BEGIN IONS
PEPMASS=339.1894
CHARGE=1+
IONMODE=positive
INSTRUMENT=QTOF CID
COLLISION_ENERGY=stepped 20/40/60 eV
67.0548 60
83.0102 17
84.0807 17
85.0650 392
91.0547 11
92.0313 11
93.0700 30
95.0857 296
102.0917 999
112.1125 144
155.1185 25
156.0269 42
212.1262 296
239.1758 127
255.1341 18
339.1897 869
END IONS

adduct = [M+H]+
neutral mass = 338.1817
formula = C15H25F3N2O3
rdbe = 3
smiles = CC1(NC(=O)NCC2CCCCC2OCC(F)(F)F)CCOC1
name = 3-(3-methyloxolan-3-yl)-1-{[2-(2,2,2-trifluoroethoxy)cyclohexyl]methyl}urea
